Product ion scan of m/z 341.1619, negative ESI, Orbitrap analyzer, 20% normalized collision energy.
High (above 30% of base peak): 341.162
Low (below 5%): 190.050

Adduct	[M-H]-
Formula	C18H22N4O3
Precursor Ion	C18H21N4O3-
Smiles	CCOC(=O)c1ccc(NC(=O)N2CCC(c3cnn(C)c3)C2)cc1
